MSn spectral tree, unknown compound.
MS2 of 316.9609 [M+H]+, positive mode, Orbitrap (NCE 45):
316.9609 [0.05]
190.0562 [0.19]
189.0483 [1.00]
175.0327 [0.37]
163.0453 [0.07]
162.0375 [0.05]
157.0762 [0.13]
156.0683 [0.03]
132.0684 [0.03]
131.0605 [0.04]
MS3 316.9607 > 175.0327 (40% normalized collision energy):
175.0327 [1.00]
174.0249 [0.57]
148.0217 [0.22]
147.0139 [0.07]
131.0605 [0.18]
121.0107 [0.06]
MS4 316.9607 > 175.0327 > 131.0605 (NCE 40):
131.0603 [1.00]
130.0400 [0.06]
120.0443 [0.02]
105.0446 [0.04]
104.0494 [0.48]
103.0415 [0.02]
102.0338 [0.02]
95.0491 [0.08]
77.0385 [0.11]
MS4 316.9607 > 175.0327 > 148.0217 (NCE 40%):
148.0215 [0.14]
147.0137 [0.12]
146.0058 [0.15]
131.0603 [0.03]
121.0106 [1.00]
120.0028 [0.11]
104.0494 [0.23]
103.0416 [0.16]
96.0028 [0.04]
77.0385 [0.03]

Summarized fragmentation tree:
C10H10IN2S+ -(CH3I)-> C9H7N2S+ -(CS)-> C8H7N2+
C10H10IN2S+ -(CH3I)-> C9H7N2S+ -(CHN)-> C8H6NS+
1. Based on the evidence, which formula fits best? C10H9IN2S
2. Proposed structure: Cc1sc(C)c(-c2ccncn2)c1I
3. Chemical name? 4-(4-iodo-2,5-dimethyl-3-thienyl)pyrimidine
